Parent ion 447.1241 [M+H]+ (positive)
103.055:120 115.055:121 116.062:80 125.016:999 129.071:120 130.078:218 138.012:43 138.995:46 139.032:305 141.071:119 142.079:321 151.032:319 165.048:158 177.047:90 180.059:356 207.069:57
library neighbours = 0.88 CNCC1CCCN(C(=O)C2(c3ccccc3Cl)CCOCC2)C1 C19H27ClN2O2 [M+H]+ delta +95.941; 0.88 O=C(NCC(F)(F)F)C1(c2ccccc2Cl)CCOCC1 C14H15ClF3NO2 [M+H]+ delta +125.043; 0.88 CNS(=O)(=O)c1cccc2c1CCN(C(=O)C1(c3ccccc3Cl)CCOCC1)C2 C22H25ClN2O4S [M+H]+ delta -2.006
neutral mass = 446.1164
formula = C23H24Cl2N2O3
fragments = 180.059 C10H11ClN+; 165.048 C10H10Cl+; 151.032 C9H8Cl+; 142.079 C11H10+; 139.032 C8H8Cl+; 130.078 C10H10+; 125.016 C7H6Cl+; 115.055 C9H7+
smiles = O=C1C(NC(=O)C2(c3ccccc3Cl)CCOCC2)CCCN1c1ccccc1Cl
instrument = Bruker timsTOF Pro 2
collision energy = 60 eV
ccs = 200.2
